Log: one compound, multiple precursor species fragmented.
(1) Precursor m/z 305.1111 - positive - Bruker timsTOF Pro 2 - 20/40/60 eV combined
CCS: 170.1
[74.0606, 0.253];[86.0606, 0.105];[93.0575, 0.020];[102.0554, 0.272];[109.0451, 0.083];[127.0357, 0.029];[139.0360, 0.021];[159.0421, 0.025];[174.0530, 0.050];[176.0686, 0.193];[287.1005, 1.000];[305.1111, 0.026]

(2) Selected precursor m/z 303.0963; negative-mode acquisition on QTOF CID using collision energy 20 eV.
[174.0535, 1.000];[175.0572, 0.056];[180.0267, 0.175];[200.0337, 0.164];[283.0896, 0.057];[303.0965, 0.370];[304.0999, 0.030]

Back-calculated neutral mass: 304.1038 from 305.1111 as [M+H]+; 304.1036 from 303.0963 as [M-H]-.
formula	C13H15F3N2O3
fragments	from the [M+H]+ precursor, 287.1005 C13H14F3N2O2+, 176.0686 C8H9F3N+, 102.0554 C4H8NO2+, 86.0606 C4H8NO+, 74.0606 C3H8NO+
name	N-(2-hydroxyethyl)-N-methyl-N'-[3-(2,2,2-trifluoroethyl)phenyl]ethanediamide
smiles	FC(F)(F)Cc1cccc(NC(=O)C(=O)N(C)CCO)c1
